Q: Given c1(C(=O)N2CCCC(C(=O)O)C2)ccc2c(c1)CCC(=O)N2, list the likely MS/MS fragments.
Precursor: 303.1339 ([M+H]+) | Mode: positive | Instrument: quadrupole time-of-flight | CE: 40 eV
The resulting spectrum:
Intense (30-100%): 174.056
Moderate (5-30%): 118.066; 146.061
